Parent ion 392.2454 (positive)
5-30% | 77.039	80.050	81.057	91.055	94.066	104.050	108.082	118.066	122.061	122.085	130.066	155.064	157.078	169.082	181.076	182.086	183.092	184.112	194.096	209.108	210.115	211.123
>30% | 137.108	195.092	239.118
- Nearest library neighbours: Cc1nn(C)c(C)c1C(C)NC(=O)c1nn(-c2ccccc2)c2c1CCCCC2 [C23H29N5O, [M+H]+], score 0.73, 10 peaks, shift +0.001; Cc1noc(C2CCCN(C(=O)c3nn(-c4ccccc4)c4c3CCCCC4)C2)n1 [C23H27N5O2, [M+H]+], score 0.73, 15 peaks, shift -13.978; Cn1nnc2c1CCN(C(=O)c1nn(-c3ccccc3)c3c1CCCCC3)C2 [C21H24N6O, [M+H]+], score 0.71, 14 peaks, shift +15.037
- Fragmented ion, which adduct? [M+H]+
- Based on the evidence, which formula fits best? C23H29N5O
- Major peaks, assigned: 239.118 C15H15N2O+, 195.092 C13H11N2+, 137.108 C8H13N2+
- Anything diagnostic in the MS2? 77.039 = phenyl
- How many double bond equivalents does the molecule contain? 12
- Compound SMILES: Cc1nn(C)c(C)c1CCNC(=O)c1nn(-c2ccccc2)c2c1CCCCC2
- Which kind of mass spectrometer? Bruker timsTOF Pro 2
- CE: 60 eV
- Collision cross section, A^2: 199.8
